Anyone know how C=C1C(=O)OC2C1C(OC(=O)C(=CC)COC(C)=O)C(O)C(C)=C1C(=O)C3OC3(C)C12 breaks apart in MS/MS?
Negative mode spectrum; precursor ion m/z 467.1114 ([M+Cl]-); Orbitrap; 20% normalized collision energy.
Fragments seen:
[59.0135;3|97.0292;14|187.0757;2|201.0914;8|211.0756;4|229.0858;100|273.0754;15]
